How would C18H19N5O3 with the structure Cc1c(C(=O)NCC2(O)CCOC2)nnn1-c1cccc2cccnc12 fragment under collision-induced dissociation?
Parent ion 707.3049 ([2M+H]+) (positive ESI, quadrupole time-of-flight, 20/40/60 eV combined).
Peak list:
182.081,117
183.090,109
199.088,285
209.070,403
354.155,999 "C18H20N5O3+"
